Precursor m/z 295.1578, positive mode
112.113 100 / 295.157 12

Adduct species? [M+H]+
Provide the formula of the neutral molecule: C16H23ClN2O
Main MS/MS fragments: 112.113 C7H14N+
What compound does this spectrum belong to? N-(2-chloro-4,6-dimethylphenyl)-2-(piperidin-1-yl)propanamide
Enter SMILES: Cc1cc(C)c(NC(=O)C(C)N2CCCCC2)c(Cl)c1
Instrument: Bruker timsTOF Pro 2
CE: 20/40/60 eV combined
CCS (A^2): 170.1
